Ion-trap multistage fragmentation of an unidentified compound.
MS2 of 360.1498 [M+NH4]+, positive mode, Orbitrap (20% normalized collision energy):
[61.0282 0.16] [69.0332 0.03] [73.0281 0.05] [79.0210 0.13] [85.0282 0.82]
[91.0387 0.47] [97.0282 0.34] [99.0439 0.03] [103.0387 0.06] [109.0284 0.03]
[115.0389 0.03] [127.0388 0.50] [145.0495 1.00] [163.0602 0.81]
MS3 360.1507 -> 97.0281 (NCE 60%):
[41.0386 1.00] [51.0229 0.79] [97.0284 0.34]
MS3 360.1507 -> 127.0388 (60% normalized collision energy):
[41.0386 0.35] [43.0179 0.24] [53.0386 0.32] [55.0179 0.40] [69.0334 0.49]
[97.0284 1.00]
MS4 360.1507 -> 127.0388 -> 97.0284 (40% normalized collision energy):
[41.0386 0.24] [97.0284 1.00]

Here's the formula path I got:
C12H26NO11+ -(C7H21NO9)-> C5H5O2+
C12H26NO11+ -(C6H19NO8)-> C6H7O3+ -(CH2O)-> C5H5O2+
Chemical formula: C12H22O11. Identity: Melibiose, pure. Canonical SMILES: O=CC(O)C(O)C(O)C(O)COC1OC(CO)C(O)C(O)C1O.
